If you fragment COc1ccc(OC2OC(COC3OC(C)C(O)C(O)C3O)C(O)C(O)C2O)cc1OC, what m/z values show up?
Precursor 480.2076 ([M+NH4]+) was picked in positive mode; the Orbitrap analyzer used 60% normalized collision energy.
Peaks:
strong (>30%): 71.049 85.028
medium (5-30%): 57.033 83.049 123.044 155.070 167.071
weak (<5%): 45.033 69.033 73.028 75.044 95.049 124.052 129.055 151.075 179.070
